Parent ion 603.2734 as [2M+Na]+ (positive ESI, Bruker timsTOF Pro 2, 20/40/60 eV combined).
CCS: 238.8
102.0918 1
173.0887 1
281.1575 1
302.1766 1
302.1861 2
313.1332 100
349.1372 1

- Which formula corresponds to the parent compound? C16H19FN2O2
- Structure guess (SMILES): N#Cc1c(F)cccc1N1CCCC1C1COCCC1O
